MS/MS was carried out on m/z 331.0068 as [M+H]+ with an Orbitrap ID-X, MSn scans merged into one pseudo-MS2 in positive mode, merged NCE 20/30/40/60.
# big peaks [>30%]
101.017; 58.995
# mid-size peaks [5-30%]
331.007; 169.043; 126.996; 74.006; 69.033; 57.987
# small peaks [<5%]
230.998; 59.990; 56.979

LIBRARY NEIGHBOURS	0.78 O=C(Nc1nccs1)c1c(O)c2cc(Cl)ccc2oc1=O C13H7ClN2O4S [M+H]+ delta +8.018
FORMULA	C13H12Cl2N2O2S
FRAGMENTS	169.043 C7H9N2OS+; 126.996 C4H3N2OS+; 101.017 C3H5N2S+; 69.033 C4H5O+
SMILES	O=C(CCCOc1ccc(Cl)cc1Cl)Nc1nccs1
NAME	4-(2,4-dichlorophenoxy)-N-(1,3-thiazol-2-yl)butanamide
